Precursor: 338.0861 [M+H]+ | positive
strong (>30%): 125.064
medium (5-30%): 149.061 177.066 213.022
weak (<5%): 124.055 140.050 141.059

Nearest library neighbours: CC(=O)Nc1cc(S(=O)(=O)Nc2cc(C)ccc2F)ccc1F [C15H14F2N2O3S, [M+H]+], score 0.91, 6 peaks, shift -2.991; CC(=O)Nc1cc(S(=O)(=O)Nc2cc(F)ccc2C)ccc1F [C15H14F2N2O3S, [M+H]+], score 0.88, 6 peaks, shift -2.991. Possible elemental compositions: C16H16FNO4S (+1.2 ppm), C16H14ClF2N3O (-1.6 ppm), C8H16Cl2F3N7 (-2.4 ppm), C11H16F5NO3S (+5.1 ppm); 82 CHNOPSFCl formulas within 10 ppm. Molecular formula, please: C16H16FNO4S. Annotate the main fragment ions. 213.022 C9H9O4S+. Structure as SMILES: Cc1ccc(F)c(NS(=O)(=O)c2ccc(CCC(=O)O)cc2)c1. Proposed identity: 3-{4-[(2-fluoro-5-methylphenyl)sulfamoyl]phenyl}propanoic acid. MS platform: Bruker timsTOF Pro 2. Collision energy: 20 eV. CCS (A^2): 164.2.
